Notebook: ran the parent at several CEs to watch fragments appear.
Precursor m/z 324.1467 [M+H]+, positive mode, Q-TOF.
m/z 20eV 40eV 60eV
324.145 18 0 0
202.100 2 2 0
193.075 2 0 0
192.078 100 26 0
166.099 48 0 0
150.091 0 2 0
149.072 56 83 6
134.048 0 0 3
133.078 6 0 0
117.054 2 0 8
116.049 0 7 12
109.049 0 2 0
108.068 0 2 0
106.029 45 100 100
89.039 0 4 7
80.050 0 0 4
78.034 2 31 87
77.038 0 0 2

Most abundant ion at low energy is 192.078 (C9H10N3O2+); at high energy it is 106.029 (C6H4NO+).
1. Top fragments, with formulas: 192.078 C9H10N3O2+; 166.099 C8H12N3O+; 149.072 C8H9N2O+; 116.049 C8H6N+; 106.029 C6H4NO+; 78.034 C5H4N+
2. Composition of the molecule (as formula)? C17H17N5O2
3. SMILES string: N#Cc1cccc(CNC(=O)NCCNC(=O)c2cccnc2)c1
